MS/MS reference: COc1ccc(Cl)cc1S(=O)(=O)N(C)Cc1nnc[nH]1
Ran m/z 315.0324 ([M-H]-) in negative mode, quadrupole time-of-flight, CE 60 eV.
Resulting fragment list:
111.0009:100[C6H4Cl-] 126.9959:73[C6H4ClO-] 93.9970:56[CH4NO2S-] 122.9880:52 141.9827:43 125.9877:33 64.9696:32[HO2S-] 63.9620:24[O2S-] 190.9595:21[C6H4ClO3S-] 174.9636:12[C6H4ClO2S-] 118.0290:9 92.9884:7 164.0137:7 82.0419:6[C3H4N3-] 123.9962:5 93.0219:4
CCS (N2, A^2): 161.9
